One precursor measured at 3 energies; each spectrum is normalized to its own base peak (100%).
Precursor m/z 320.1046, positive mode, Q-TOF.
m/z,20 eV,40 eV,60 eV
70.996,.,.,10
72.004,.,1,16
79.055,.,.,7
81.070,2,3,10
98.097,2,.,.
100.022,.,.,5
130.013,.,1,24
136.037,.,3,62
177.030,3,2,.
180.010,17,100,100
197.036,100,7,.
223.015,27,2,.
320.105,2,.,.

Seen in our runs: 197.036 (C6H8F3N2S+) tops the low-energy scan, 180.010 (C6H5F3NS+) tops the high-energy scan.
What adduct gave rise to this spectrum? [M+H]+
Chemical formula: C13H16F3N3OS
Structure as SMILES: Cc1csc(C(NC(=O)NC2CC3CC3C2)C(F)(F)F)n1
Which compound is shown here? 3-{bicyclo[3.1.0]hexan-3-yl}-1-[2,2,2-trifluoro-1-(4-methyl-1,3-thiazol-2-yl)ethyl]urea
